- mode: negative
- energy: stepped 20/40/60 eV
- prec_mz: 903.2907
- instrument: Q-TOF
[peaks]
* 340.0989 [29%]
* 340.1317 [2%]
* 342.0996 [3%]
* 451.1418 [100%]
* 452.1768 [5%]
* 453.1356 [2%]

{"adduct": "[2M-H]-", "formula": "C20H26Cl2N6O2", "smiles": "O=c1[nH]nc(CNC(=O)N2CCCC3(CCN(Cc4ccc(Cl)c(Cl)c4)C3)C2)n1C"}
